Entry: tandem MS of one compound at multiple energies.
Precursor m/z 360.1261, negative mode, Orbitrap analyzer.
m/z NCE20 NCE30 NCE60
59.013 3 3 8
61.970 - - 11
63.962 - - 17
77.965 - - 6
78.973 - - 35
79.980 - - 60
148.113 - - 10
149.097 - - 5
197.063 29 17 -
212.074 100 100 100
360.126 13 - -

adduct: [M-H]-
fragments: 212.074 C10H14NO2S-, 197.063 C10H13O2S-, 79.980 H2NO2S-, 78.973 HNO2S-, 63.962 O2S-, 61.970 NOS-
formula: C19H23NO4S
smiles: CCc1ccc(CC)c(S(=O)(=O)NC(CC(=O)O)c2ccccc2)c1
